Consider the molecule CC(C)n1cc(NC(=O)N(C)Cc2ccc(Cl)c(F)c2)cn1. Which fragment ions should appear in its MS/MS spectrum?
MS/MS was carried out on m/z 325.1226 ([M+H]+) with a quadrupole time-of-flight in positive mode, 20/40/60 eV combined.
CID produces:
strong (>30%): 110.0357 [C4H4N3O+] 143.0066 [C7H5ClF+] 152.0825 [C7H10N3O+] 325.1231 [C15H19ClFN4O+] 283.0766 [C12H13ClFN4O+]
medium (5-30%): 174.0487 [C8H10ClFN+] 107.0301 [C7H4F+]
weak (<5%): 82.0405 [C3H4N3+] 108.0374 [C7H5F+]
